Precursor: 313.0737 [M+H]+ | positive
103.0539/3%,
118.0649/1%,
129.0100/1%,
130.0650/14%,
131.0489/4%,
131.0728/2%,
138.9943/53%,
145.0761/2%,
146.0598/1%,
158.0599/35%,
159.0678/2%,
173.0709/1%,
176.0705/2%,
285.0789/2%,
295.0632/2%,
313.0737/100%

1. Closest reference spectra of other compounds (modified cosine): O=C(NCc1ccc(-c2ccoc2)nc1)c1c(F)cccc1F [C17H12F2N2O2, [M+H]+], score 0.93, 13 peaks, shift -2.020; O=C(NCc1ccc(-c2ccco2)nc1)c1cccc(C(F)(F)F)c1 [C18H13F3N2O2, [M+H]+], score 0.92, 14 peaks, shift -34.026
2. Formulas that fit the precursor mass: C17H13ClN2O2 (-0.4 ppm), C11H14F2O8 (+2.4 ppm), C9H16F4O5S (+3.1 ppm), C15H17FO2S2 (+3.3 ppm), C12H16ClF3N2S (-3.4 ppm); 33 CHNOPSFCl formulas within 5 ppm
3. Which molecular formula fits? C17H13ClN2O2
4. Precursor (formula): C17H14ClN2O2+
5. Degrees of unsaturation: 12
6. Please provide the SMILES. O=C(NCc1ccc(-c2ccco2)nc1)c1ccccc1Cl
7. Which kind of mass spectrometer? Orbitrap ID-X
8. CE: merged NCE 20/45/60
